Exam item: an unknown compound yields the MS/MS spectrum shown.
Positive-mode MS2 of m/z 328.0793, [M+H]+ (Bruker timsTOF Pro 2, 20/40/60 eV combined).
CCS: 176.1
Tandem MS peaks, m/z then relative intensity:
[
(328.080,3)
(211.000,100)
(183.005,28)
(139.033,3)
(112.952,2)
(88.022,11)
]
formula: C13H17N3O3S2
groups: amide; aniline nitrogen; thiophene; thiazole
smiles: CN(C)c1nc2sc(C(=O)NCC3COCCO3)cc2s1
